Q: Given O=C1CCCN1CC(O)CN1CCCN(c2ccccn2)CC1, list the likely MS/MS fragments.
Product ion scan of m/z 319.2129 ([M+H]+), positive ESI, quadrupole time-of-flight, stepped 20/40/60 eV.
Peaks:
30-100%: [107.061 [C6H7N2+],135.092 [C8H11N2+],142.087 [C7H12NO2+],319.213 [C17H27N4O2+]]
5-30%: [78.035 [C5H4N+],98.061 [C5H8NO+],197.129 [C10H17N2O2+],199.144 [C10H19N2O2+]]
